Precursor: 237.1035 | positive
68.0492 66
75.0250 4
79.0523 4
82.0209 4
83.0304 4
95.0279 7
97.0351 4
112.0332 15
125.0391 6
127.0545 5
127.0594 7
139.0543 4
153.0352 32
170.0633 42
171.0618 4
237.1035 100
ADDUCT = [M+H-CH3OH]+
FORMULA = C13H17FN2O3
PRECURSOR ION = C12H14FN2O2+
FRAGMENTS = 170.0633 C8H9FNO2+, 153.0352 C8H6FO2+, 112.0332 C6H5FO+, 95.0279 C6H4F+, 68.0492 C4H6N+
GROUPS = amide; methoxy; secondary amine; benzene ring; pyrrolidine; aryl fluoride
SMILES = COc1cccc(C(=O)NC2CNCC2OC)c1F
INSTRUMENT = Bruker timsTOF Pro 2
COLLISION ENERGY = 20/40/60 eV combined
CCS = 147.4
